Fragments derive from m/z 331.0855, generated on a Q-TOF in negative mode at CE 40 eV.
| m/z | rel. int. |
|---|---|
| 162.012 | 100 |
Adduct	[M-H]-
Formula	C17H17ClN2O3
Rdbe	10
Groups	carboxylic acid; amide; benzene ring; pyridine; piperidine; aryl chloride
Smiles	c1cc(Cl)c2cccnc2c1C(=O)N1CCCC(C)(C(=O)O)C1
